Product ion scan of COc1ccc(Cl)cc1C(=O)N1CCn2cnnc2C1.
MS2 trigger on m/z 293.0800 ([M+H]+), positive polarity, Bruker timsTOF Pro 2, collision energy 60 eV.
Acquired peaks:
s, over 30%: 111.000 125.987
m, 5 to 30%: 75.024 77.040 97.993 123.067 153.982 169.006
